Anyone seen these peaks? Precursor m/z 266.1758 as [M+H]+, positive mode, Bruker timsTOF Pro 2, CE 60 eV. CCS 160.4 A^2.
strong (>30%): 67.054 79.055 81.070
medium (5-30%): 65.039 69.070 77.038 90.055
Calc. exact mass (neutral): 265.1678
Assigned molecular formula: C15H23NO3
Name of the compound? methyl 2-[2-(cyclopent-2-en-1-yl)-N-cyclopentylacetamido]acetate
Give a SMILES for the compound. COC(=O)CN(C(=O)CC1C=CCC1)C1CCCC1
